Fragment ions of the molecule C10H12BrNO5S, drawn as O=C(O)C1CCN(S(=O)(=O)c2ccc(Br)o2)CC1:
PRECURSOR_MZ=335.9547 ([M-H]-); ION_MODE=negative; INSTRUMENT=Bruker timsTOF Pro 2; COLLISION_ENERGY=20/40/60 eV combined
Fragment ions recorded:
# 30-100%
78.9191, 335.9548
# 5-30%
208.8914, 212.0388, 223.9018, 291.9650
# 0-5%
144.9285, 148.0766
